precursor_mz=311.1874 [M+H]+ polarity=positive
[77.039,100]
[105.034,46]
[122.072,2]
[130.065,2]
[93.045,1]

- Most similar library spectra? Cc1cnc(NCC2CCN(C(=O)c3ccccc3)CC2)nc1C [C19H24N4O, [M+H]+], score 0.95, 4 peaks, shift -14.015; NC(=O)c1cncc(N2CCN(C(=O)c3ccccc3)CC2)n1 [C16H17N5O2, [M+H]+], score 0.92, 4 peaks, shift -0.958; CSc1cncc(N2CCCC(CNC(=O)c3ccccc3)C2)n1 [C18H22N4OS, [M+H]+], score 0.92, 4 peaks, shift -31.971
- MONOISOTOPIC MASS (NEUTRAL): 310.1794
- Give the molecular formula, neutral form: C18H22N4O
- Fragmentation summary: 105.034 C7H5O+; 77.039 C6H5+
- Diagnostic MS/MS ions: 105.034 = benzoyl, 77.039 = phenyl
- Hydrogen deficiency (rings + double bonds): 10
- Inferred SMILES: Cc1cnc(NCC2CCN(C(=O)c3ccccc3)CC2)nc1
- Instrument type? Bruker timsTOF Pro 2
- Energy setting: 60 eV
- Collision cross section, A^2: 174.1
